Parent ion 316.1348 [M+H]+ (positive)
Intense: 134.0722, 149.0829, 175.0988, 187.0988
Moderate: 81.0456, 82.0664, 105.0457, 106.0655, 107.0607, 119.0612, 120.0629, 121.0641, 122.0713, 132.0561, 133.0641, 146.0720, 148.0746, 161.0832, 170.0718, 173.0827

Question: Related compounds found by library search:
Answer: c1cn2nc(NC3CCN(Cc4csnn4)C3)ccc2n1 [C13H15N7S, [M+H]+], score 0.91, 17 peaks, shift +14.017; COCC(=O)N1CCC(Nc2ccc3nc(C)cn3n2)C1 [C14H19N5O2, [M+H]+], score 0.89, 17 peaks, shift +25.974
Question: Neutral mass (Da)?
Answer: 315.1266
Question: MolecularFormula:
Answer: C14H17N7S
Question: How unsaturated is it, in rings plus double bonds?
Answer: 10
Question: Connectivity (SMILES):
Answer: Cc1cn2nc(NC3CCN(Cc4csnn4)C3)ccc2n1
Question: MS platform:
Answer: Bruker timsTOF Pro 2
Question: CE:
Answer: 60 eV
